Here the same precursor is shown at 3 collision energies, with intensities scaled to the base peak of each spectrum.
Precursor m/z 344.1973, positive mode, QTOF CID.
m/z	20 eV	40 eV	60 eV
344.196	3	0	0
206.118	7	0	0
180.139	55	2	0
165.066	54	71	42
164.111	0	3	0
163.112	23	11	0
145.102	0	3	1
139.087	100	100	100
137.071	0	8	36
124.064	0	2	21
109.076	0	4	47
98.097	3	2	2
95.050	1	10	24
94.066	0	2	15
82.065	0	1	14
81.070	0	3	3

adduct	[M+H]+
fragments	180.139 C11H18NO+, 165.066 C8H9N2O2+, 163.112 C11H15O+, 139.087 C7H11N2O+, 137.071 C7H9N2O+, 124.064 C6H8N2O+, 109.076 C6H9N2+, 95.050 C6H7O+
formula	C19H25N3O3
smiles	c1cc(C2CC(C)CCN2C(=O)Nc2c(C)ccn(C)c2=O)oc1C
